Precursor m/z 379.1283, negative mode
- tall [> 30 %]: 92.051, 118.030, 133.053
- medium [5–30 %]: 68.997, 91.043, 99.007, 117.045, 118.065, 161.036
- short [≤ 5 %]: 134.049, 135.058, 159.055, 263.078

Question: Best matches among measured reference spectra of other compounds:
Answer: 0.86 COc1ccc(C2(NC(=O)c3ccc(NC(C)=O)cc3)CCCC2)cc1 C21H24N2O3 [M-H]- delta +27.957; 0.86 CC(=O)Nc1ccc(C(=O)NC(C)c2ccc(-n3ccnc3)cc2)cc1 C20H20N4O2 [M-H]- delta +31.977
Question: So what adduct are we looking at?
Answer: [M-H]-
Question: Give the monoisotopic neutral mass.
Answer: 380.1348
Question: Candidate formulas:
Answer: C11H22Cl2N10O (+0.2 ppm), C19H19F3N2O3 (+2.1 ppm), C16H26ClF5S (-2.1 ppm), C13H22ClFN6O4 (-5.1 ppm), C18H27ClF2O2S (-8.6 ppm); 128 CHNOPSFCl formulas within 10 ppm
Question: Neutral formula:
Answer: C19H19F3N2O3
Question: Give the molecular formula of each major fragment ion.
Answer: 161.036 C8H5N2O2-; 133.053 C8H7NO-; 118.065 C8H8N-; 118.030 C7H4NO-; 91.043 C6H5N-
Question: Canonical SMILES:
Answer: CC(=O)Nc1ccc(C(=O)NCc2ccc(COCC(F)(F)F)cc2)cc1
Question: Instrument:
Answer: Bruker timsTOF Pro 2
Question: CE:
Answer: 60 eV
Question: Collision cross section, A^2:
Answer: 204.2
